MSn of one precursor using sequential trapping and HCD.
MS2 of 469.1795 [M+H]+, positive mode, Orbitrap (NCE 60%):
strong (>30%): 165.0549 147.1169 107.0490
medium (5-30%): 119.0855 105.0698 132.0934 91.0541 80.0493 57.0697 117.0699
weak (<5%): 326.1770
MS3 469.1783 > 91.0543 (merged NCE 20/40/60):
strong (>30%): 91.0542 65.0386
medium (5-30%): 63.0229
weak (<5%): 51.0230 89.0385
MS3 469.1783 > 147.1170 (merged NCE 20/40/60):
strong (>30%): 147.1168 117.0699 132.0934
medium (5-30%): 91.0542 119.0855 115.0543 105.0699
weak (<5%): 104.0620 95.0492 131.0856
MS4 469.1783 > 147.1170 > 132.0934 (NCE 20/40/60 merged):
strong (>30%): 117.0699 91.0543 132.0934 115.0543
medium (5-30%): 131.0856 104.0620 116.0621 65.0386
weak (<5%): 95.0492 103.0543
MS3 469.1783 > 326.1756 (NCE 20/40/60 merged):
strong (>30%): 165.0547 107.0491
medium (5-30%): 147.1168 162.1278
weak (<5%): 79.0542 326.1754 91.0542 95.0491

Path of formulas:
C25H29N2O5S+ -(C18H22N2O5S)-> C7H7+
C25H29N2O5S+ -(C14H14N2O5S)-> C11H15+ -(CH3)-> C10H12+
C25H29N2O5S+ -(C5H5NO2S)-> C20H24NO3+
Assigned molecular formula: C25H28N2O5S
Into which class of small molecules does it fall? Benzenoids > Benzene and substituted derivatives > Phenoxyacetic acid derivatives
Predicted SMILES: CC(C)(C)c1ccc(CN(Cc2cccc(OCC(=O)O)c2)S(=O)(=O)c2cccnc2)cc1
Record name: Evatanepag
